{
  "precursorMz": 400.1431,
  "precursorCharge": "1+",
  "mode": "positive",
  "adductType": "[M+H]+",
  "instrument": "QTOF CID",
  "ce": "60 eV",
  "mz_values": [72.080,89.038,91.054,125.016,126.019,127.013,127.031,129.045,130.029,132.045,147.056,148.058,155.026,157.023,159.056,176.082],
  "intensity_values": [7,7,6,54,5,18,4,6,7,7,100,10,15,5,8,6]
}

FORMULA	C21H22ClN3O3
SMILES	O(C)c1ccc(Cl)cc1CC(=O)N(Cc1nc2ccccc2c(=O)[nH]1)C(C)C
NAME	2-(5-chloro-2-methoxyphenyl)-N-[(4-oxo-3,4-dihydroquinazolin-2-yl)methyl]-N-(propan-2-yl)acetamide
